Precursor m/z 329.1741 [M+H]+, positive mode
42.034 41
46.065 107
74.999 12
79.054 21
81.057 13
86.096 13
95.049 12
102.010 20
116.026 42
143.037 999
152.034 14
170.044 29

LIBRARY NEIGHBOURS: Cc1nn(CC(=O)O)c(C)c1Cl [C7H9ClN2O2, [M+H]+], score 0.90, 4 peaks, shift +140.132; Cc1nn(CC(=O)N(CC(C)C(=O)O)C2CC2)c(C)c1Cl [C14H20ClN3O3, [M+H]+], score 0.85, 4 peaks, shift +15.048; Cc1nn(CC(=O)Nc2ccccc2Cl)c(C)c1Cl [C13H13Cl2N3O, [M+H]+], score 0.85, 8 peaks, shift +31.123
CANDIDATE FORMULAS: C12H28N2O6S (0.0 ppm), C15H25ClN4O2 (+0.7 ppm), C8H25ClN10S (-1.4 ppm), C13H29FN2O2S2 (+4.2 ppm), C14H29ClO6 (+4.7 ppm); 21 CHNOPSFCl formulas within 5 ppm
FORMULA: C15H25ClN4O2
FRAGMENTS: 143.037 C6H8ClN2+, 46.065 C2H8N+, 42.034 C2H4N+
SMILES: O=C(Cn1nc(C)c(Cl)c1C)NC(CC(C)C)C(=O)N(C)C
INSTRUMENT: Orbitrap ID-X
COLLISION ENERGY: NCE 60
